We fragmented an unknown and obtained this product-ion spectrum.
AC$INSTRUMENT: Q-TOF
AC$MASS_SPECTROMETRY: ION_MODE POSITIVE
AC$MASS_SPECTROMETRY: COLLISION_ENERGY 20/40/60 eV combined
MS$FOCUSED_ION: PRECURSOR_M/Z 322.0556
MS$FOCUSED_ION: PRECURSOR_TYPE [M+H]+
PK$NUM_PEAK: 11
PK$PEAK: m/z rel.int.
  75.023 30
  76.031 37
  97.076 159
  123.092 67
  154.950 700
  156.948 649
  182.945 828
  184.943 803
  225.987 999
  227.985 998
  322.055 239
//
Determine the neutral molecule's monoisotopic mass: 321.0477. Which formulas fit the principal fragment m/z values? 225.987 C9H9BrNO+; 182.945 C7H4BrO+; 154.950 C6H4Br+. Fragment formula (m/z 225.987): C9H9BrNO+. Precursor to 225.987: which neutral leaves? C5H8N2. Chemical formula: C14H16BrN3O. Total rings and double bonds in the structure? 8. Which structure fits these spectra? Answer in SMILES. Cc1cc(C)n(CCNC(=O)c2cccc(Br)c2)n1.
